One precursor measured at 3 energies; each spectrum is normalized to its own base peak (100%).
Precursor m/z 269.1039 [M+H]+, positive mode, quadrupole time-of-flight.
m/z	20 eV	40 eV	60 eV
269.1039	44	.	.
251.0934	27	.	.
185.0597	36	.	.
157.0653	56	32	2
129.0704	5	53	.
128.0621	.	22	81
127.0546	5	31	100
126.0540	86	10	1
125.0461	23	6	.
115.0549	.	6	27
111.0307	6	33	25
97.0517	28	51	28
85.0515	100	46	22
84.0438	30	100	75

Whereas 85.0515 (C2H5N4+) is the most intense fragment under gentle conditions, 127.0546 (C10H7+) prevails under harsh ones.
Candidate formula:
C14H12N4O2
Candidate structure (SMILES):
O=C(COc1cccc2ccccc12)Nc1nnc[nH]1
Which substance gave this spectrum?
2-(naphthalen-1-yloxy)-N-(4H-1,2,4-triazol-3-yl)acetamide
